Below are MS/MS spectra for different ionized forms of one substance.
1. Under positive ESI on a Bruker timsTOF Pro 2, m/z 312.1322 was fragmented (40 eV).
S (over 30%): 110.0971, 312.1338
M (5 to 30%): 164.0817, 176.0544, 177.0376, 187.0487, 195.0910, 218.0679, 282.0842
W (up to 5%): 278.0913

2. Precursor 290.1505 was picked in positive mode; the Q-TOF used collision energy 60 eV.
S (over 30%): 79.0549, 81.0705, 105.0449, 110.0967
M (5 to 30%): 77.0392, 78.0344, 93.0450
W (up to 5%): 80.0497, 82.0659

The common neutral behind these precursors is 289.1430 from 312.1322 as [M+Na]+, 289.1432 from 290.1505 as [M+H]+.
Formula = C15H19N3O3
Fragments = from the [M+Na]+ precursor, 282.0842 C13H13N3NaO3+, 218.0679 C12H9N3Na+, 187.0487 C8H8N2NaO2+, 164.0817 C8H10N3O+, 110.0971 C7H12N+
Smiles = COC(=O)c1cccc(NC(=O)CN2CC3CCC3C2)n1
Name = methyl 6-{2-[(1R,5S)-3-azabicyclo[3.2.0]heptan-3-yl]acetamido}pyridine-2-carboxylate
